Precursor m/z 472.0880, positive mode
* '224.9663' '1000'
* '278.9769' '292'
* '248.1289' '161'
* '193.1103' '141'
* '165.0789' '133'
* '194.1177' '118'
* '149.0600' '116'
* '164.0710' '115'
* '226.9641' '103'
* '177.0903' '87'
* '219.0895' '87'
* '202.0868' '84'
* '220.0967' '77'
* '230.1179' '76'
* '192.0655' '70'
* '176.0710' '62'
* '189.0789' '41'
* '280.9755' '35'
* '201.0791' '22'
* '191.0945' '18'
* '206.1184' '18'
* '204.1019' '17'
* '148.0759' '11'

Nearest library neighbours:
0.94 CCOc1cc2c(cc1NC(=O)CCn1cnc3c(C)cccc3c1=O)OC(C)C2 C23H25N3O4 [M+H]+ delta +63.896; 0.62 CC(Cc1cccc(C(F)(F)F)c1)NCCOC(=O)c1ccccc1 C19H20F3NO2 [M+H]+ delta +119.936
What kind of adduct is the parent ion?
[M+H]+
Top-ranked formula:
C22H22BrN3O4
Precursor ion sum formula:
C22H23BrN3O4+
Write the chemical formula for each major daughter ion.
278.9769 C11H8BrN2O2+, 248.1289 C14H18NO3+, 224.9663 C8H6BrN2O+, 194.1177 C11H16NO2+, 193.1103 C11H15NO2+, 165.0789 C9H11NO2+, 164.0710 C9H10NO2+, 149.0600 C9H9O2+
Anyone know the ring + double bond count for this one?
13
Identify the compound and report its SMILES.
CCOc1cc2c(cc1NC(=O)CCn1cnc3ccc(Br)cc3c1=O)OC(C)C2
MS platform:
Bruker timsTOF Pro 2
Energy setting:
40 eV
CCS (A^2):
211.4
